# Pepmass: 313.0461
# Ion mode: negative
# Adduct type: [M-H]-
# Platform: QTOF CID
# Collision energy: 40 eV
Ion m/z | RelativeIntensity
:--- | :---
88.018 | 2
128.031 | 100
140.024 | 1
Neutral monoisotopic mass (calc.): 314.0537. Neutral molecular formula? C13H12F2N2O3S. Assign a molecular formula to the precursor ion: C13H11F2N2O3S-. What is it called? N-(2,4-difluorophenyl)-2-[(3-methyl-1,2-oxazol-5-yl)methanesulfinyl]acetamide. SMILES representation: Cc1cc(CS(=O)CC(=O)Nc2ccc(F)cc2F)on1.
